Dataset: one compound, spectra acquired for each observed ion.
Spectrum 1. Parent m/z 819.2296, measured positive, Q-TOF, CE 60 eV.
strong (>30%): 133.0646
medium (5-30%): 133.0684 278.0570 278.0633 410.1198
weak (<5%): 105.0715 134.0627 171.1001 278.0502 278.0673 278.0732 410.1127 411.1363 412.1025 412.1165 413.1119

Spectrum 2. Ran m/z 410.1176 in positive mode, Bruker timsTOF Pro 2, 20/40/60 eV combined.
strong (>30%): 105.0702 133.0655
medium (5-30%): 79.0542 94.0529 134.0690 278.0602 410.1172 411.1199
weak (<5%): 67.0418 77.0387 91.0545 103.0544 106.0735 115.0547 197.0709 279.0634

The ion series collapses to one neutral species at 409.1112 from 819.2296 as [2M+H]+; 409.1103 from 410.1176 as [M+H]+.
Neutral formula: C21H19N3O4S. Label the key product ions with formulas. from the [2M+H]+ precursor, 133.0646 C9H9O+, 105.0715 C8H9+. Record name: N-(3,4-dihydro-2H-1-benzopyran-4-yl)-4-[(pyridin-4-yl)sulfamoyl]benzamide. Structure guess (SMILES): O=C(NC1CCOc2ccccc21)c1ccc(S(=O)(=O)Nc2ccncc2)cc1.
